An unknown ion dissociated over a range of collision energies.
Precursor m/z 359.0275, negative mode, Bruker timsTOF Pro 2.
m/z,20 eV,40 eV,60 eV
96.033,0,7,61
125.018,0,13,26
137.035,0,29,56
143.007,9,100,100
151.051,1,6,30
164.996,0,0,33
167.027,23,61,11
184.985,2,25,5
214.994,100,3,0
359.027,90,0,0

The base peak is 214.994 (C9H8ClO2S-) when the collision energy is low and 143.007 (C7H5ClF-) when it is high.
Question: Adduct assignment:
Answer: [M-H]-
Question: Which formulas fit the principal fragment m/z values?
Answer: 214.994 C9H8ClO2S-; 151.051 C7H7N2O2-; 143.007 C7H5ClF-; 137.035 C6H5N2O2-; 96.033 C4H4N2O-
Question: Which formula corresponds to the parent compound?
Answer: C14H14ClFN2O4S
Question: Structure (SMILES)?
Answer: Cc1cc(NC(=O)C(C)S(=O)(=O)Cc2c(F)cccc2Cl)on1
